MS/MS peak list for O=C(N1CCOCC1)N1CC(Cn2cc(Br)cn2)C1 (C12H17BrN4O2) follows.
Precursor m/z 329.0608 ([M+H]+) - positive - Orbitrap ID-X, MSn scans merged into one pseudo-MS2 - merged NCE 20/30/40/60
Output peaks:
mz,intensity,formula
80.037,86,C4H4N2+
96.044,68,C5H6NO+
105.070,70,
135.080,122,
158.955,286,C4H4BrN2+
241.992,999,C8H9BrN3O+
329.060,331,C12H18BrN4O2+
